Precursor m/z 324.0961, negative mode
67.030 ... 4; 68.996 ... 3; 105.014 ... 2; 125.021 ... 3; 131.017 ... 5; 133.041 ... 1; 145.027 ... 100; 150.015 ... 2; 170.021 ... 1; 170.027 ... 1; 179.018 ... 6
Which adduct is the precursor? [M-H]-
What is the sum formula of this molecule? C15H14F3N3O2
Label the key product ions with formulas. 179.018 C9H3F2NO-; 145.027 C7H4F3-; 67.030 C3H3N2-
Connectivity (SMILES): O=C(NC1CC(O)C1n1cccn1)c1ccccc1C(F)(F)F
Instrument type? Bruker timsTOF Pro 2
Collision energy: 60 eV
CCS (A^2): 166.9
